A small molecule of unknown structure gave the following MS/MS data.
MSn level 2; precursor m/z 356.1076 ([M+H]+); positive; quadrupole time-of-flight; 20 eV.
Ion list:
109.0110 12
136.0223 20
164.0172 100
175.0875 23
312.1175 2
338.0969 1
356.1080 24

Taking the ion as [M+H]+, the neutral mass is 356.1076 - 1.0073 = 355.1003 Da.
Even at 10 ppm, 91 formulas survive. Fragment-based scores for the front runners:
C15H18FN3O4S +0.3 ppm, 100%
C9H19FN7O3PS +3.2 ppm, 100%
C18H17N3O3S +3.6 ppm, 100%
The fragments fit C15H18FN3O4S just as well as C18H17N3O3S, but the true formula is C18H17N3O3S (+3.6 ppm, RDBE 12).
Subformula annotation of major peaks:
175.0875 C10H11N2O+, loss of C8H7NO2S
164.0172 C8H6NOS+, loss of C10H12N2O2
136.0223 C7H6NS+, loss of C11H12N2O3
Fragment-to-structure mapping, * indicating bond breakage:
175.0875 *C(=O)c1cccnc1N1CCCC1
164.0172 *Cc1coc(-c2cccs2)n1
Note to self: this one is N1(c2ncccc2C(=O)OCc2coc(-c3cccs3)n2)CCCC1, C18H17N3O3S.
